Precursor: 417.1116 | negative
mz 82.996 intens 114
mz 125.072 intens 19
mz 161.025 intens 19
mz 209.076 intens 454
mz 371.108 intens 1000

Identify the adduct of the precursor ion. [M+HCOO]-
exact_mass_neutral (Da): 372.1144
Which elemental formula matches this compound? C19H20N2O4S
Can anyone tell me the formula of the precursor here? C20H21N2O6S-
Give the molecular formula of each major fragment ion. 371.108 C19H19N2O4S-; 209.076 C10H13N2OS-; 82.996 C4H3S-
Propose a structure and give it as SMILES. O=C(NC1CCN(C(=O)Cc2ccc3c(c2)OCO3)CC1)c1ccsc1
MS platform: Bruker timsTOF Pro 2
Energy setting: 20/40/60 eV combined
Collision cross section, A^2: 199.7
